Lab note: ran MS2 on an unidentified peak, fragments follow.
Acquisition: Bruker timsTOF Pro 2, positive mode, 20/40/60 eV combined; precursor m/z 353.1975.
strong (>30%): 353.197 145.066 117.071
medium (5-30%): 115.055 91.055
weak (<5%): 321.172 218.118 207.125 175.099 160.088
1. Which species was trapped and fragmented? [M+H]+
2. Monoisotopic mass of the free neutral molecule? 352.1899
3. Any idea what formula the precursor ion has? C20H25N4O2+
4. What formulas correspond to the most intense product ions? 218.118 C13H16NO2+; 145.066 C10H9O+; 117.071 C9H9+; 115.055 C9H7+; 91.055 C7H7+
5. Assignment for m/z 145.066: C10H9O+
6. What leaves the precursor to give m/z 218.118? C7H9N3
7. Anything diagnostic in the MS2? 91.055 = benzyl/tropylium
8. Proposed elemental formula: C20H24N4O2
9. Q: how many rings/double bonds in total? 11
10. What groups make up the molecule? amide; methoxy; benzene ring; pyrrolidine
11. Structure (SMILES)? N1(C(=O)c2cccc3c2CCC3)CC(OC)CC1c1nc(C2CC2)n[nH]1
12. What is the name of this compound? 3-cyclopropyl-5-[(2S,4R)-1-(2,3-dihydro-1H-indene-4-carbonyl)-4-methoxypyrrolidin-2-yl]-1H-1,2,4-triazole
